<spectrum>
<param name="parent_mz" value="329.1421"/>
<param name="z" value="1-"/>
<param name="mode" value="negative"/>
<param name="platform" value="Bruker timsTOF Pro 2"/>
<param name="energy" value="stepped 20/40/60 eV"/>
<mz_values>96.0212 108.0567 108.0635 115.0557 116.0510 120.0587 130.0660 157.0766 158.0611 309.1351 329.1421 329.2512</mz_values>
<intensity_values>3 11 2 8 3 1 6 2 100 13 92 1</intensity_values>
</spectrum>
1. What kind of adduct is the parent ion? [M-H]-
2. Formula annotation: C17H19FN4O2
3. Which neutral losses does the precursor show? FH (hydrogen fluoride) to 309.1351
4. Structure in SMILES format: O=C(NCC1CCOC1c1ncn[nH]1)C1(c2ccccc2F)CC1
5. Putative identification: 1-(2-fluorophenyl)-N-{[(2S,3S)-2-(1H-1,2,4-triazol-5-yl)oxolan-3-yl]methyl}cyclopropane-1-carboxamide
